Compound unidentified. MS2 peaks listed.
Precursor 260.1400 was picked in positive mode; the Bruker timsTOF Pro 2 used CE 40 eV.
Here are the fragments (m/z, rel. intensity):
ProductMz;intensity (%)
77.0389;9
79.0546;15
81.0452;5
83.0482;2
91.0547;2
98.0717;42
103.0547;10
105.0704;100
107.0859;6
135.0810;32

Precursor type [M+H]+; M(neutral) = 260.1400 - 1.0073 = 259.1327 Da.
Of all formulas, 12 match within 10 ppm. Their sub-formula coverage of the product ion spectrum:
C14H17N3O2 +2.5 ppm, 100%
C9H18ClN7 +5.8 ppm, 96%
C7H14FN9O +8.4 ppm, 100%
Tied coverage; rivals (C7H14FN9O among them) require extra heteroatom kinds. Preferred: C14H17N3O2, +2.5 ppm, RDBE 8.
Assign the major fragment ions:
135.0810 C9H11O+, loss of C5H7N3O
107.0859 C8H11+, loss of C6H7N3O2
105.0704 C8H9+, loss of C6H9N3O2
103.0547 C8H7+, loss of C6H11N3O2
98.0717 C4H8N3+, loss of C10H10O2
81.0452 C4H5N2+, loss of C10H13NO2
79.0546 C6H7+, loss of C8H11N3O2
77.0389 C6H5+, loss of C8H13N3O2; phenyl
The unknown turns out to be 2-(2-methoxy-5-methylphenyl)-N-(1-methyl-1H-pyrazol-3-yl)acetamide; its formula is C14H17N3O2 and its SMILES is COc1ccc(C)cc1CC(=O)Nc1ccn(C)n1.
